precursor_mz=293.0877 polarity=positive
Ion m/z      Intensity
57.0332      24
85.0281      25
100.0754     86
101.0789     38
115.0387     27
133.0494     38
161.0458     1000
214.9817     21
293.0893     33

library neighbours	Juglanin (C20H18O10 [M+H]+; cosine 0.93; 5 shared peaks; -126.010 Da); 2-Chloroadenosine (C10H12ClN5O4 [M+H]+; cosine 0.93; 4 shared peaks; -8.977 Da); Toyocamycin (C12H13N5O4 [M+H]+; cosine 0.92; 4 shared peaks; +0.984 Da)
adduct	[M+H]+
neutral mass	292.0808
candidate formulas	C10H20ClF2O3P (-0.8 ppm), C12H12N4O5 (-1.2 ppm), C6H18Cl2N6O3 (-4.5 ppm); 23 CHNOPSFCl formulas within 5 ppm
formula	C12H12N4O5
fragments	161.0458 C7H5N4O+, 133.0494 C5H9O4+
neutral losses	C5H8O4 (an anhydropentose) to 161.0458
class	Nucleosides, nucleotides, and analogues / Pyrrolopyrimidine nucleosides and nucleotides
groups	alcohol, nitrile, pyrimidine
smiles	N#Cc1cn(C2OC(CO)C(O)C2O)c2nc[nH]c(=O)c12
name	Jaspamycin
instrument	Orbitrap ID-X
collision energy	NCE 20
